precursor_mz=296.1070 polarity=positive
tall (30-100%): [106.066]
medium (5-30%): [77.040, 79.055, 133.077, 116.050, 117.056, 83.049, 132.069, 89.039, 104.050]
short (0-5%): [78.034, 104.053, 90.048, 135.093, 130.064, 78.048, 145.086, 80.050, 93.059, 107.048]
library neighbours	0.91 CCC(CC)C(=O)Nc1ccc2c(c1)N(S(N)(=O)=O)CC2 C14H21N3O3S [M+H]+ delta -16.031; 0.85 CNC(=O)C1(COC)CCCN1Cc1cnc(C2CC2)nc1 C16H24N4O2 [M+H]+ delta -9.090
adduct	[M+H]+
candidate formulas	C13H17N3O3S (+2.2 ppm), C8H17F4N3O2S (+6.7 ppm), C13H17F4NS (-7.0 ppm), C12H20Cl2FN3 (-7.1 ppm); 34 CHNOPSFCl formulas within 10 ppm
formula	C13H17N3O3S
fragments	133.077 C8H9N2+, 132.069 C8H8N2+, 116.050 C8H6N+, 106.066 C7H8N+, 104.050 C7H6N+, 89.039 C7H5+, 83.049 C5H7O+, 77.040 C6H5+
diagnostic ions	77.040 = phenyl
rdbe	7
smiles	CC1CC1C(=O)Nc1ccc2c(c1)N(S(N)(=O)=O)CC2
instrument	Bruker timsTOF Pro 2
collision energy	60 eV
ccs	169.1
